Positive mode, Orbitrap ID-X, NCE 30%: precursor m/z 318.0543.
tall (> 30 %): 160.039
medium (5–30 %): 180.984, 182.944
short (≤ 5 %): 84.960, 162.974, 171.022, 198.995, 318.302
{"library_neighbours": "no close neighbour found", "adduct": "[M+H]+", "formula": "C14H11N3O4S", "smiles": "O=C1c2ccccc2C(=O)N1CSCc1cc(=O)[nH]c(=O)[nH]1"}
